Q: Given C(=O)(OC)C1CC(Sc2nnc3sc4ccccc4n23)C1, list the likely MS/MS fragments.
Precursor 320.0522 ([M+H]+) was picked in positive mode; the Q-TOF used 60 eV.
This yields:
71.049 23 C4H7O+
78.034 6
81.034 19 C5H5O+
85.065 8 C5H9O+
96.003 6 C5H4S+
102.034 8
105.045 60
108.003 23
122.006 25
123.014 14
149.017 100
151.013 6
165.979 5
187.034 9
191.982 6
207.999 7 C8H6N3S2+
